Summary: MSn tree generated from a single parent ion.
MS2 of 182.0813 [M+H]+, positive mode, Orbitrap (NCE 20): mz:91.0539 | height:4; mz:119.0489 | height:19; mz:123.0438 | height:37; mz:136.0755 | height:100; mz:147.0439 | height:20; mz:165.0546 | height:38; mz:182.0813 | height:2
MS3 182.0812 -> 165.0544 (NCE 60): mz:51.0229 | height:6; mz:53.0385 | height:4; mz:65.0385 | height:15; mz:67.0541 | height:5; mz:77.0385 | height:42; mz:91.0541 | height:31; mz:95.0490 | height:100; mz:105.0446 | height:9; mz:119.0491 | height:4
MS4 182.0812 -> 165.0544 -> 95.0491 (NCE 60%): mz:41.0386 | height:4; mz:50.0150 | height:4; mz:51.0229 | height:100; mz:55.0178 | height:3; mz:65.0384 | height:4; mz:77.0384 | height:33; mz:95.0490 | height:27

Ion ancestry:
C9H12NO3+ -(H3N)-> C9H9O3+ -(C3H2O2)-> C6H7O+
FORMULA: C9H11NO3
CLASS: Organic acids and derivatives > Carboxylic acids and derivatives > Amino acids, peptides, and analogues
SMILES: NC(Cc1ccc(O)cc1)C(=O)O
NAME: L-tyrosine
